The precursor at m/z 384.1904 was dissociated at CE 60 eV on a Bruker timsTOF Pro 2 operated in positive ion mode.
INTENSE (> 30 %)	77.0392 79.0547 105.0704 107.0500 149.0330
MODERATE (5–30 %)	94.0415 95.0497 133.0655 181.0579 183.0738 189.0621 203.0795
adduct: [M+H]+
formula: C19H24F3N3O2
fragments: 203.0795 C9H10F3N2+, 189.0621 C8H8F3N2+, 149.0330 C5H4F3N2+, 105.0704 C8H9+, 79.0547 C6H7+
groups: alcohol; tertiary amine; benzene ring; imidazole; trifluoromethyl
smiles: CN(CC(O)COc1ccccc1)CC1CCc2nc(C(F)(F)F)cn2C1
